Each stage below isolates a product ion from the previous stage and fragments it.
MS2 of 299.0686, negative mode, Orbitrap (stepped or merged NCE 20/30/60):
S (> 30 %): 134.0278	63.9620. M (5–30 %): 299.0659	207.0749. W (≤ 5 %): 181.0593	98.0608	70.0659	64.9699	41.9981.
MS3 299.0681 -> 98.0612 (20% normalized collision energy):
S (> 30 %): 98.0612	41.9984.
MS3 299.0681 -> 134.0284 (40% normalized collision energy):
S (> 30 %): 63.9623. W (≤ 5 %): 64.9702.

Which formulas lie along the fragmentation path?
C10H14F3N2O3S- -(C5H6F3NO2S)-> C5H8NO-
C10H14F3N2O3S- -(C6H6F3NO)-> C4H8NO2S-
ADDUCT: [M-H]-
FORMULA: C10H15F3N2O3S
SMILES: O=C(NCC1(C(F)(F)F)CC1)N1CCS(=O)(=O)CC1
